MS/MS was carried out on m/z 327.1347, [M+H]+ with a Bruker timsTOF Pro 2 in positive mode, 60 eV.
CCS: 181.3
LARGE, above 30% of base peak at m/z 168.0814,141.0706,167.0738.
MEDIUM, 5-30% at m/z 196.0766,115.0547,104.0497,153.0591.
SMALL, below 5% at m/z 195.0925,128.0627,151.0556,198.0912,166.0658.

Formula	C18H18N2O4
Smiles	c1(-c2ccc(C(=O)NC3CCOC3C(=O)O)c(C)n2)ccccc1
